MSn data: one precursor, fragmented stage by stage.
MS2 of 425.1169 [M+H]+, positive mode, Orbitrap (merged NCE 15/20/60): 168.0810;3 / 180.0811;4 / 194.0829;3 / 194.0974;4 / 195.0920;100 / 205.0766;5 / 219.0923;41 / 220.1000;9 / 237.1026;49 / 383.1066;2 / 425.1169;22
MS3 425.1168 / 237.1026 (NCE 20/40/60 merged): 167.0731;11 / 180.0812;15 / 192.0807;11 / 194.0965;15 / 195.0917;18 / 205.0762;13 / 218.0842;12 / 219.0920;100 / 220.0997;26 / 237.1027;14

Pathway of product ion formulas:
C22H21N2O5S+, minus C7H8O4S gives C15H13N2O+
Formula	C22H20N2O5S
Smiles	COc1ccc(S(=O)(=O)N(C(C)=O)c2ccccc2C=Cc2cc[n+]([O-])cc2)cc1
